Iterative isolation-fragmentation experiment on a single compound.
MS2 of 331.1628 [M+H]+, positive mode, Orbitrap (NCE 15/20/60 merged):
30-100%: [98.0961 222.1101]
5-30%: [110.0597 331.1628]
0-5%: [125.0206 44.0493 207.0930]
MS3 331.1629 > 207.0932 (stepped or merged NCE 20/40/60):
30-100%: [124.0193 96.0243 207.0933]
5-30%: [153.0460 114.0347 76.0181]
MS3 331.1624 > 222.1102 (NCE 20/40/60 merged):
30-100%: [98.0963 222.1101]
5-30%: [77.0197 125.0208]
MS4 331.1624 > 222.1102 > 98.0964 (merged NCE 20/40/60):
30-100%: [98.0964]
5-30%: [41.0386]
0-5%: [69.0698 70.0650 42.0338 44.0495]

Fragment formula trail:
C16H22F3N2O2+ -(C6H7NO)-> C10H15F3NO+ -(C4H3F3O)-> C6H12N+
{"formula": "C16H21F3N2O2", "smiles": "Cc1cccnc1OCC1CCN(C(=O)CCC(F)(F)F)CC1"}
